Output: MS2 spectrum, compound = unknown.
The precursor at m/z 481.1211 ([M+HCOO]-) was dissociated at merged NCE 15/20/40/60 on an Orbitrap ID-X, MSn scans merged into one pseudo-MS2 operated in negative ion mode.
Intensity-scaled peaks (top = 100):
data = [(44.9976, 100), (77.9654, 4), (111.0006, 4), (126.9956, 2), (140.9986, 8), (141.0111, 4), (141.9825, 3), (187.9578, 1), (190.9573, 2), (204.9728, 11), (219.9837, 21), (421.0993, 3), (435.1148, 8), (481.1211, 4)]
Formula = C21H25ClN2O4S
Smiles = COc1ccc(Cl)cc1S(=O)(=O)N1CCC(C(=O)NCCc2ccccc2)CC1
